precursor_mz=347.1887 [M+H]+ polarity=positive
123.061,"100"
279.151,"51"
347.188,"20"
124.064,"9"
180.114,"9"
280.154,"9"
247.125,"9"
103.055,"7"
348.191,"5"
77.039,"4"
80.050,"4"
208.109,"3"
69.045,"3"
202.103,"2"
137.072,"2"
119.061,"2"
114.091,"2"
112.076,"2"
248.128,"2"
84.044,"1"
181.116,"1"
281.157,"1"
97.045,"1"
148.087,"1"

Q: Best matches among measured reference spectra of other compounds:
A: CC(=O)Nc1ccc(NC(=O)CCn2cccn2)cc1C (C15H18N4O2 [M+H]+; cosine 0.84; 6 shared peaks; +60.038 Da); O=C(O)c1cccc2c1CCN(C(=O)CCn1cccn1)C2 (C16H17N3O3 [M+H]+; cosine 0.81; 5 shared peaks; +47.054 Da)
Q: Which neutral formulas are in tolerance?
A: C20H27ClN2O (+0.7 ppm), C17H28ClFN2O2 (-2.6 ppm), C18H23FN4O2 (+2.7 ppm), C13H29F2N2O4P (-5.4 ppm); 44 CHNOPSFCl formulas within 10 ppm
Q: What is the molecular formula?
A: C18H23FN4O2
Q: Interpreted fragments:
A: 279.151 C15H20FN2O2+, 247.125 C14H16FN2O+, 208.109 C10H14N3O2+, 180.114 C9H14N3O+, 123.061 C8H8F+, 103.055 C8H7+, 80.050 C5H6N+, 77.039 C6H5+
Q: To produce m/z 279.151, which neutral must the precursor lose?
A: C3H4N2
Q: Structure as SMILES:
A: COC1CC(c2ncc[nH]2)N(CC(=O)NCc2ccc(C)c(F)c2)C1
Q: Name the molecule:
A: N-[(3-fluoro-4-methylphenyl)methyl]-2-[(4R)-2-(1H-imidazol-2-yl)-4-methoxypyrrolidin-1-yl]acetamide
Q: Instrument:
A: Bruker timsTOF Pro 2
Q: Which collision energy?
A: stepped 20/40/60 eV
Q: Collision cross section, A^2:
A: 188.6
